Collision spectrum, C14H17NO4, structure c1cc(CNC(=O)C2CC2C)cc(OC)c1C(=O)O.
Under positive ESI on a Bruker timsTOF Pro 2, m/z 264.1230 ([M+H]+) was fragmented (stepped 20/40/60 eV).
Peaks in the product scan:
# High, >30%
246.1130 [C14H16NO3+],165.0551 [C9H9O3+],137.0602 [C8H9O2+]
# Mid, 5-30%
164.0711 [C9H10NO2+],122.0368 [C7H6O2+],94.0417 [C6H6O+]
# Low, <5%
264.1236 [C14H18NO4+],148.0521 [C9H8O2+],135.0444 [C8H7O2+],91.0547 [C7H7+],83.0497 [C5H7O+],77.0391 [C6H5+]
